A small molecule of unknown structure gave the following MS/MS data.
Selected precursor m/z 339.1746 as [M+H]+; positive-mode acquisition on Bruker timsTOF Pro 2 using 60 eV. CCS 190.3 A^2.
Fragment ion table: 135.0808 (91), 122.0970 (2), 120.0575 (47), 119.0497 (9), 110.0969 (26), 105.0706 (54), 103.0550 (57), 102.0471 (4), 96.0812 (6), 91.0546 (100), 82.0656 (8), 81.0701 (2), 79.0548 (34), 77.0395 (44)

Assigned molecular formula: C17H26N2O3S. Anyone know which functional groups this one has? methoxy; secondary amine; sulfonamide; benzene ring; piperidine; pyrrolidine. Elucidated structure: COc1c(C)cc(C)cc1S(=O)(=O)N1CCC2(CCNC2)CC1. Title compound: 8-(2-methoxy-3,5-dimethylbenzenesulfonyl)-2,8-diazaspiro[4.5]decane.
